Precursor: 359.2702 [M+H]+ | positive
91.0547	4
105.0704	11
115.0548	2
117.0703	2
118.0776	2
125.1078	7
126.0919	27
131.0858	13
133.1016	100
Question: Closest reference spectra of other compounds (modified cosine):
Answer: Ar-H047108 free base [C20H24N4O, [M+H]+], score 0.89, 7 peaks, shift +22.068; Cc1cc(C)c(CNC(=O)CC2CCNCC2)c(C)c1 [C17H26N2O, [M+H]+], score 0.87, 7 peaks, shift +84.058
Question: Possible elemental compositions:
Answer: C22H34N2O2 (+2.5 ppm), C17H35ClN6 (+4.9 ppm), C19H38N2O2S (-6.9 ppm), C17H32F2N6 (-7.6 ppm); 15 CHNOPSFCl formulas within 10 ppm
Question: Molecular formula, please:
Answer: C22H34N2O2
Question: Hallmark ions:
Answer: 91.0547 = benzyl/tropylium
Question: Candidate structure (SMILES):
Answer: Cc1cccc(C)c1C(C)NC(=O)C1CCC(NC(=O)C(C)(C)C)CC1
Question: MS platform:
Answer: Bruker timsTOF Pro 2
Question: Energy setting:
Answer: 40 eV
Question: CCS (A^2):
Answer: 193.8
